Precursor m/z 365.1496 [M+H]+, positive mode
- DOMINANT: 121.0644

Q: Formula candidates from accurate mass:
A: C21H20N2O4 (0.0 ppm), C14H20N8O2S (-1.8 ppm), C18H21FN2O5 (-3.1 ppm), C18H27ClF2OS (-4.4 ppm); 49 CHNOPSFCl formulas within 5 ppm
Q: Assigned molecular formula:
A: C21H20N2O4
Q: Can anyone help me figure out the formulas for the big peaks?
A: 121.0644 C8H9O+
Q: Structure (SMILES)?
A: COc1ccc(Cn2c(=O)n(C(C)C)c(=O)c3oc4ccccc4c32)cc1
Q: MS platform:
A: Orbitrap ID-X
Q: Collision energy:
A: NCE 30
